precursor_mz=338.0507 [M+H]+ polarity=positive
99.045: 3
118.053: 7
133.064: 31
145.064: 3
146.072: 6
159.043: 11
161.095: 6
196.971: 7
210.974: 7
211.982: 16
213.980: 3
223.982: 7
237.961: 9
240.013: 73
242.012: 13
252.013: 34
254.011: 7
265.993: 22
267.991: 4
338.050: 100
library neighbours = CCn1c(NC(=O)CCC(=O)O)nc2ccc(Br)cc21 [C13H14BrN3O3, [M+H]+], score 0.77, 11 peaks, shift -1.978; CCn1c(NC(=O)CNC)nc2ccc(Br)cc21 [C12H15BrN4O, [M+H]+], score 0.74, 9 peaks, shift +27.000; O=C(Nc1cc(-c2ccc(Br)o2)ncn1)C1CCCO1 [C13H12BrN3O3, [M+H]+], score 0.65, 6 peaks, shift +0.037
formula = C14H16BrN3O2
groups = amide; benzene ring; imidazole; aryl bromide
smiles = n1c(NC(=O)C2CCOC2)n(CC)c2cc(Br)ccc12
instrument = Bruker timsTOF Pro 2
collision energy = 20/40/60 eV combined
ccs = 169.0
